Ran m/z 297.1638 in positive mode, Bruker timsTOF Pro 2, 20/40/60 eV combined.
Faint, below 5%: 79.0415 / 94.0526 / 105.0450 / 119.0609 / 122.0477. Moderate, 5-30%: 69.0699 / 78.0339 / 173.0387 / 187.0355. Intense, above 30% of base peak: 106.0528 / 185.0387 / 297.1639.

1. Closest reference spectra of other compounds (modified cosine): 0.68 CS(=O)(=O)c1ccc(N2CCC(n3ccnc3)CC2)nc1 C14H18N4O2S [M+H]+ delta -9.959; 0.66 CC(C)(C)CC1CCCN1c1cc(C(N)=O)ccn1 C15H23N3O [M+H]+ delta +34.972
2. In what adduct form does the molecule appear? [M+H]+
3. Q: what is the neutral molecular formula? C15H24N2O2S
4. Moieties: sulfone; pyridine
5. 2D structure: c1cc(N2CC(C(C)C)C2C(C)C)ncc1S(C)(=O)=O
